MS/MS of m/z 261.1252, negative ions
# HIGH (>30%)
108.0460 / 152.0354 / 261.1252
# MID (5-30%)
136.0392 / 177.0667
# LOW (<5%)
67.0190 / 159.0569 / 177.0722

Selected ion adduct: [M-H]-. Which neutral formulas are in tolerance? C14H18N2O3 (+2.8 ppm), C12H23O4P (-3.5 ppm), C13H23ClO3 (-4.2 ppm), C8H19N6O2P (+6.7 ppm), C7H15FN8O2 (+8.7 ppm); 13 CHNOPSFCl formulas within 10 ppm. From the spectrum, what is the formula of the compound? C14H18N2O3. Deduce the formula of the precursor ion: C14H17N2O3-. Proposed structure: Cc1ccc(C(=O)N2CCOC3CCCC32)c(=O)[nH]1. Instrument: Bruker timsTOF Pro 2. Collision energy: stepped 20/40/60 eV. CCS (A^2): 162.5.
